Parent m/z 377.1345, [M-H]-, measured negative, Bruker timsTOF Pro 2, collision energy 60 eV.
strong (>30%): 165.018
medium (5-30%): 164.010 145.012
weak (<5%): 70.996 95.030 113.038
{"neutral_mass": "378.1413", "precursor_ion": "C19H22FN2O3S-", "fragments": "165.018 C9H6FS-; 164.010 C9H5FS-; 145.012 C9H5S-", "formula": "C19H23FN2O3S", "rdbe": "9", "groups": "carboxylic acid; amide; tertiary amine; benzene ring; thiophene; aryl fluoride", "smiles": "N(C)(CC(=O)O)C1CCCN(C(=O)c2sc3cccc(F)c3c2C)CC1", "name": "2-{[1-(4-fluoro-3-methyl-1-benzothiophene-2-carbonyl)azepan-4-yl](methyl)amino}acetic acid"}
